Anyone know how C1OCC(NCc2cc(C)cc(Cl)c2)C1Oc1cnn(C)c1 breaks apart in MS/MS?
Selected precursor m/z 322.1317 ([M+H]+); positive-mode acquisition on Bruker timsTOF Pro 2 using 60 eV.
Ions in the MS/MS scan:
+++, > 30 %	139.0317 [C8H8Cl+], 103.0550 [C8H7+], 77.0389 [C6H5+], 104.0626 [C8H8+]
++, 5–30 %	102.0471 [C8H6+]
+, ≤ 5 %	111.0559 [C5H7N2O+], 120.0816 [C8H10N+]
CCS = 176.2
